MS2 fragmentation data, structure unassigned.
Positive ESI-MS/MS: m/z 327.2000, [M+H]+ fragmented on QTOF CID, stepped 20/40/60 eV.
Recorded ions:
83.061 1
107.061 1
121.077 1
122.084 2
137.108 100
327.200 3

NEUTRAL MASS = 326.1918
PRECURSOR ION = C16H25F2N4O+
FORMULA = C16H24F2N4O
RDBE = 6
GROUPS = urea; imidazole
SMILES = Cn1ccnc1C1N(C(=O)NC2CCC(F)(F)CC2)CC1(C)C
